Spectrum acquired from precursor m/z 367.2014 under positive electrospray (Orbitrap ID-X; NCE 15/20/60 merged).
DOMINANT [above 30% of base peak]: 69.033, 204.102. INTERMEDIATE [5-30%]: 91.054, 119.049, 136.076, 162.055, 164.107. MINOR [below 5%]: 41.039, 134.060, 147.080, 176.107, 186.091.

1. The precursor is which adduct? [M+H]+
2. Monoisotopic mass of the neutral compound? 366.1943
3. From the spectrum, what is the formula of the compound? C22H26N2O3
4. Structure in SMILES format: CCC1Oc2cc(C(C)NCCc3ccc4c(c3)CCO4)ccc2NC1=O
